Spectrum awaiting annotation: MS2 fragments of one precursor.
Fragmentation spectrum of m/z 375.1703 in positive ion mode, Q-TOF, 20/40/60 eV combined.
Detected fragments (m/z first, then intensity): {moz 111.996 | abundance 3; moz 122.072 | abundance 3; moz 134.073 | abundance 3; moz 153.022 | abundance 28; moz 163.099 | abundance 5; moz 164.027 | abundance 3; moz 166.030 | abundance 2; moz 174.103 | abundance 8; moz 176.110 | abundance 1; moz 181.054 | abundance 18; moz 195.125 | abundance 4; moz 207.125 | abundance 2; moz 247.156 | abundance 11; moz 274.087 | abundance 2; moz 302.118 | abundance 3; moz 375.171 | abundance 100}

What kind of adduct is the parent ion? [M+H]+
Neutral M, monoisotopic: 374.1622
What's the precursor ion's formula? C18H24ClN6O+
Interpreted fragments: 302.118 C15H17ClN5+, 247.156 C13H19N4O+, 195.125 C9H15N4O+, 181.054 C9H10ClN2+, 174.103 C10H12N3+, 153.022 C7H6ClN2+
Fragment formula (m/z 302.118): C15H17ClN5+
Seeing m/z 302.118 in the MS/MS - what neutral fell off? C3H7NO
Molecular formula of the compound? C18H23ClN6O
Ring/double-bond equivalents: 10
Which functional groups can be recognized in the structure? amide; aniline nitrogen; pyridine; pyrrolidine; pyrimidine; aryl chloride
SMILES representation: CN(C)C(=O)c1nc(C)c(C)c(N2CCC(Nc3ccc(Cl)cn3)C2)n1
